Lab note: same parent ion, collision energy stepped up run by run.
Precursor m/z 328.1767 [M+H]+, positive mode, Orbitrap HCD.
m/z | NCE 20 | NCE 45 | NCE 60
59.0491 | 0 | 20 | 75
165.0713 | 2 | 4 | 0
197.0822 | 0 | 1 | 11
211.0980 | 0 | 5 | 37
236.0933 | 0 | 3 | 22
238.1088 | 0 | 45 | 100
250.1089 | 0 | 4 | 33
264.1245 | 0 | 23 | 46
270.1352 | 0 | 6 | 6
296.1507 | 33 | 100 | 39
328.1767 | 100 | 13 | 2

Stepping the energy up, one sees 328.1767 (C17H22N5O2+) lose its lead to 238.1088 (C13H12N5+).
1. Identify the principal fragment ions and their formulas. 264.1245 C15H14N5+; 250.1089 C14H12N5+; 238.1088 C13H12N5+; 236.0933 C13H10N5+; 59.0491 C3H7O+
2. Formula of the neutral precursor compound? C17H21N5O2
3. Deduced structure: COCCN(CCOC)c1ncnc2c1cnn2-c1ccccc1
